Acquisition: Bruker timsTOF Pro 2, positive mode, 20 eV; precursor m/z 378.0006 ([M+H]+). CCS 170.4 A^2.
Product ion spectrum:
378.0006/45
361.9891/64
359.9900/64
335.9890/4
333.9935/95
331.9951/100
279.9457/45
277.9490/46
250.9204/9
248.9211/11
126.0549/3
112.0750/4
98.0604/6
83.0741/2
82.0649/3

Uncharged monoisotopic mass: 376.9933. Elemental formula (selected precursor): C13H17BrNO5S+. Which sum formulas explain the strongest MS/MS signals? 359.9900 C13H15BrNO4S+, 331.9951 C12H15BrNO3S+, 277.9490 C8H9BrNO3S+. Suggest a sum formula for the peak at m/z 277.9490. C8H9BrNO3S+. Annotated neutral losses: H2O (water) to 359.9900; CH2O2 (formic acid (or H2O + CO)) to 331.9951. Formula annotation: C13H16BrNO5S. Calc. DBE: 6. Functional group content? carboxylic acid; methoxy; sulfonamide; benzene ring; piperidine; aryl bromide. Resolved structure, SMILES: COc1ccc(Br)cc1S(=O)(=O)N1CCC(C(=O)O)CC1.
